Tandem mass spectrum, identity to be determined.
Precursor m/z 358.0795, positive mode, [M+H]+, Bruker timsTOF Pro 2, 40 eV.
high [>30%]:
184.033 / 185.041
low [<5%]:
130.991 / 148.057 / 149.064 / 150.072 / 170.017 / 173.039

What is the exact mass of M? 357.0714. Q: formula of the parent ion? C15H18ClFN3O2S+. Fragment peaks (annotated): 184.033 C9H8ClFN+. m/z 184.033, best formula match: C9H8ClFN+. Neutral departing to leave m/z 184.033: C6H10N2O2S. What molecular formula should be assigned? C15H17ClFN3O2S. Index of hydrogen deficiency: 8. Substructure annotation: aniline nitrogen; sulfonamide; benzene ring; imidazole; aryl fluoride; aryl chloride. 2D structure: CC(C)n1cnc(S(=O)(=O)N2CCCc3c(Cl)ccc(F)c32)c1.
